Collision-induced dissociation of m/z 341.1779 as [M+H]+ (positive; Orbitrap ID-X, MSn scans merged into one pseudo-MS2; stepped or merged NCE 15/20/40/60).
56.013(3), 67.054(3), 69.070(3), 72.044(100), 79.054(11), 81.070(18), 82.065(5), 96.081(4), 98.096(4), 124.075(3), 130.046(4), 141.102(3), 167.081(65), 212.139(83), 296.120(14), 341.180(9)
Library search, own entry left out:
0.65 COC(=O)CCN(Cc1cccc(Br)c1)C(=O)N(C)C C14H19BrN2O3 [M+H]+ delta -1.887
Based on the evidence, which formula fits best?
C16H22F2N4O2
Can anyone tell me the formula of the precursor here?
C16H23F2N4O2+
Annotate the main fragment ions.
296.120 C14H16F2N3O2+; 212.139 C10H18N3O2+; 167.081 C8H11N2O2+; 96.081 C6H10N+; 82.065 C5H8N+; 81.070 C6H9+; 79.054 C6H7+; 72.044 C3H6NO+
Putative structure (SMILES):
CN(C)C(=O)N1CCC(CNC(=O)Nc2c(F)cccc2F)CC1
